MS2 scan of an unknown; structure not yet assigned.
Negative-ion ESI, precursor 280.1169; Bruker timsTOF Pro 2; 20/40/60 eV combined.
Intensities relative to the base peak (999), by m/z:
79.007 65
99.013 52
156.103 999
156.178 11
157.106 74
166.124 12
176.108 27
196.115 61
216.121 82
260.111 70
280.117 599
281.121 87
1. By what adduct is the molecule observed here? [M-H]-
2. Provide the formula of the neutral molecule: C12H18F3NO3
3. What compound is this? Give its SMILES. CC1CCC(NC(=O)CCC(F)(F)F)(C(=O)O)CC1
